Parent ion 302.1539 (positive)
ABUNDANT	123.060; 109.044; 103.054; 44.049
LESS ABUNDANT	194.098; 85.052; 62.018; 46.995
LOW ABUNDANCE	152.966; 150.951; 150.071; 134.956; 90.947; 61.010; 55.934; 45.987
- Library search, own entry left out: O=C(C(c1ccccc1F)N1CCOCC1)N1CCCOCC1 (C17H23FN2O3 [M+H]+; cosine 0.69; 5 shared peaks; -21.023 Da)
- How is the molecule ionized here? [M+H]+
- exact_mass_neutral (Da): 301.1478
- Predicted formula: C18H20FNO2
- Can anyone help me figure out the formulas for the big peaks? 123.060 C8H8F+, 109.044 C7H6F+, 44.049 C2H6N+
- What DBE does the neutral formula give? 9
- Propose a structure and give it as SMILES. Cc1ccc(OCCNC(=O)CCc2ccccc2F)cc1
- Instrument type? Orbitrap ID-X
- CE: 60% (normalized)
